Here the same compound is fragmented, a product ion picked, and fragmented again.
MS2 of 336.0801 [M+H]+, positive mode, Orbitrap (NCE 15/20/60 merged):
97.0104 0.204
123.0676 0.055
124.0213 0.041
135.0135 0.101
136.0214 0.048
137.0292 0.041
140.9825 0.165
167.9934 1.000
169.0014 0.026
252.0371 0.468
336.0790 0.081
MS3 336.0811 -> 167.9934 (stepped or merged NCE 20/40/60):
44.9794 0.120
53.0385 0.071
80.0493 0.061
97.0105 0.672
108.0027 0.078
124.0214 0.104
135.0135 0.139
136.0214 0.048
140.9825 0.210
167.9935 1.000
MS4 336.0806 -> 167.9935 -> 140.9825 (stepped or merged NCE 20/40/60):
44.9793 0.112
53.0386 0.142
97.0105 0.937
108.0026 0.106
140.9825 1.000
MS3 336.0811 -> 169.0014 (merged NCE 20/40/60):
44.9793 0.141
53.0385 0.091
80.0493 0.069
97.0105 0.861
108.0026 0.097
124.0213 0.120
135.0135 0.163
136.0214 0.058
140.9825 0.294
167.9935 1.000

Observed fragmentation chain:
C11H14N9S2+ -(C4H8N8)-> C7H6NS2+ -(CHN)-> C6H5S2+
C11H14N9S2+ -(C4H7N8)-> C7H7NS2+
1. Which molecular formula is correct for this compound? C11H13N9S2
2. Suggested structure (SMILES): Cn1nnnc1SCc1cccc(CSc2nnnn2C)n1
